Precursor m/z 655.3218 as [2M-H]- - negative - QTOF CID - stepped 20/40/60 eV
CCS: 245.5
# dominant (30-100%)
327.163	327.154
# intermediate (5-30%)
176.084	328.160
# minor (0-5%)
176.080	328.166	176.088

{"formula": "C16H20N6O2", "rdbe": "10", "smiles": "Cc1nc2cc(=O)[nH]n2c(C)c1CC(=O)NCCc1cncn1C", "name": "2-{5,7-dimethyl-2-oxo-1H,2H-pyrazolo[1,5-a]pyrimidin-6-yl}-N-[2-(1-methyl-1H-imidazol-5-yl)ethyl]acetamide"}
